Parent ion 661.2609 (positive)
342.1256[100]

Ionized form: [2M+Na]+
Formula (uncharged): C16H21N3O2S
Instrument: Bruker timsTOF Pro 2
CE: 20 eV
CCS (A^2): 272.8
